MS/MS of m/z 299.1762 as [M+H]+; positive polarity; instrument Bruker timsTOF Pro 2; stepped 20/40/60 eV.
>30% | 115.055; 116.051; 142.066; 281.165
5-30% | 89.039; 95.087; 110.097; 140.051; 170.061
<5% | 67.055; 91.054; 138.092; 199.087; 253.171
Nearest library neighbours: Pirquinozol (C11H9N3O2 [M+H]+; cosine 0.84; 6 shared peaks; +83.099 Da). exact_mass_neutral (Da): 298.1681. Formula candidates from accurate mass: C18H22N2O2 (+2.7 ppm), C16H27O3P (-2.9 ppm), C15H26ClF3 (+4.7 ppm), C10H26N4O4S (+4.9 ppm), C13H22F4N2O (+7.0 ppm); 23 CHNOPSFCl formulas within 10 ppm. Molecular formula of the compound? C18H22N2O2. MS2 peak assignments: 281.165 C18H21N2O+, 142.066 C10H8N+, 115.055 C9H7+. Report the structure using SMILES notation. CC1(O)CCCN(C(=O)C2(c3ccc(C#N)cc3)CC2)CC1.
